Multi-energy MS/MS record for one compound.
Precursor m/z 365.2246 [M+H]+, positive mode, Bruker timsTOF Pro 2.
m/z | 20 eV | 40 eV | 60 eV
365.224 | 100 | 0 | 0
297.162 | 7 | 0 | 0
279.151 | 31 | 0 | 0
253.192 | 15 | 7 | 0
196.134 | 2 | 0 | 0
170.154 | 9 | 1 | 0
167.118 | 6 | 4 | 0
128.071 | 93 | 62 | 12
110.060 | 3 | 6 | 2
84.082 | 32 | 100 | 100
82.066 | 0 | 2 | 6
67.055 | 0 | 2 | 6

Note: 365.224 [C20H30FN2O3+] is the top peak at low CE, replaced by 84.082 [C5H10N+] once the energy is high.
Which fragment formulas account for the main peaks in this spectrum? 279.151 C15H20FN2O2+; 128.071 C6H10NO2+; 84.082 C5H10N+. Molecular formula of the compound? C20H29FN2O3. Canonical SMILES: CC(CNC(=O)N1CCC(OC2CCCC2)CC1)Oc1ccc(F)cc1.
